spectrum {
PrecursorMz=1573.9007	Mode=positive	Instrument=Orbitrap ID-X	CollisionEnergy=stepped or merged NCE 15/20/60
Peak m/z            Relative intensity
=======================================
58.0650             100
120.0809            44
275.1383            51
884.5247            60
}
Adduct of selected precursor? [M+H]+. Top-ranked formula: C77H120N16O19. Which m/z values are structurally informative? 120.0809 = phenylalanine immonium. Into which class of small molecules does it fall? Carboxylic acids and derivatives / Amino acids, peptides, and analogues. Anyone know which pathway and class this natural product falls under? Amino acids and Peptides / Oligopeptides. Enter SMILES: CCC(C)(NC(=O)C(CCC(N)=O)NC(=O)C1CC(O)CN1C(=O)C(C)(C)NC(=O)C(C)(C)NC(=O)C(CC(C)C)NC(=O)CNC(=O)C(NC(=O)C(C)(C)NC(=O)C(C)(C)NC(=O)C(C)(C)NC(=O)C(Cc1ccccc1)NC(C)=O)C(C)C)C(=O)N1CC(O)CC1C(=O)NC(C)(C)C(=O)NC(CO)Cc1ccccc1. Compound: Emerimicin IV. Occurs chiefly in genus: Emericellopsis.
